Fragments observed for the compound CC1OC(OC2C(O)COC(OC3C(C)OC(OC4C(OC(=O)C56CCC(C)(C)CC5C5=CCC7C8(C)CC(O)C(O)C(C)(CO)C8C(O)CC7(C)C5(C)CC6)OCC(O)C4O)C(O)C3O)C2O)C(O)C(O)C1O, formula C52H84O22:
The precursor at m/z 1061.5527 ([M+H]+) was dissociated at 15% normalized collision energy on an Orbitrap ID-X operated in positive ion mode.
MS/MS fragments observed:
97.0281; 15,
111.0437; 36,
225.0761; 40,
239.0918; 19,
243.0866; 35,
257.1021; 22,
279.1079; 100,
293.1237; 69,
389.1446; 20,
405.3160; 15,
433.3108; 17,
439.3222; 26,
451.3218; 60,
469.3324; 88,
487.3423; 26,
633.4027; 17
